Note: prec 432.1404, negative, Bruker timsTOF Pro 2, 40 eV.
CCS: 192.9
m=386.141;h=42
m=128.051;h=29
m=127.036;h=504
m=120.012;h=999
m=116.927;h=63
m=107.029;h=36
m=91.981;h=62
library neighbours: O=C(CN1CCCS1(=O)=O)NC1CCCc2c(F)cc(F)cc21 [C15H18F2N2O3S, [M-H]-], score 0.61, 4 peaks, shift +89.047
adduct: [M+HCOO]-
candidate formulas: C14H28Cl2FN5S (-1.2 ppm), C17H23F2N3O3S (-1.6 ppm), C19H21N3O6 (-2.2 ppm), C14H29NO7S2 (+9.4 ppm); 111 CHNOPSFCl formulas within 10 ppm
formula: C17H23F2N3O3S
smiles: O=C(NCCc1cc(F)ccc1F)N1CCCC(N2CCCS2(=O)=O)C1
